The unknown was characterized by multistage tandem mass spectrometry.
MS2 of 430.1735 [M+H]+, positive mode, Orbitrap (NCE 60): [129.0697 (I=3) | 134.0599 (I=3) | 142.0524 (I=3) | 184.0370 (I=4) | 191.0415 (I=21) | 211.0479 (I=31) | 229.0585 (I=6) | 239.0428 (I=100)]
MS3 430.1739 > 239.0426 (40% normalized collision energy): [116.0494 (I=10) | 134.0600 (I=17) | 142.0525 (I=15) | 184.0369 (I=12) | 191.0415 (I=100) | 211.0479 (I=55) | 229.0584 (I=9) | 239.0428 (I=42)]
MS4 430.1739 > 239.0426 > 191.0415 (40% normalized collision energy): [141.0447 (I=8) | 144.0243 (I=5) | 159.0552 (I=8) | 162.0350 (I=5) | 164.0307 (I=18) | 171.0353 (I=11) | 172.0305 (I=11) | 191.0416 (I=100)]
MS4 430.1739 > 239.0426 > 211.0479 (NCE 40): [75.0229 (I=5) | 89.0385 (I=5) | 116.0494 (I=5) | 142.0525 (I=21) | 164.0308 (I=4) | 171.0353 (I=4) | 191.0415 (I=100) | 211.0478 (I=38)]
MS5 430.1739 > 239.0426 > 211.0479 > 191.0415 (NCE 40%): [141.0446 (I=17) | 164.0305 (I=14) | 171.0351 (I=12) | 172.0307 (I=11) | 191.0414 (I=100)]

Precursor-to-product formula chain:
C23H23F3N3O2+ -(C12H17NO)-> C11H6F3N2O+ -(CHFO)-> C10H5F2N2+
C23H23F3N3O2+ -(C12H17NO)-> C11H6F3N2O+ -(CO)-> C10H6F3N2+ -(FH)-> C10H5F2N2+
{"formula": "C23H22F3N3O2", "smiles": "O=C(c1ccc(-n2ccc(C(F)(F)F)n2)cc1)N1CCC(C(O)c2ccccc2)CC1"}
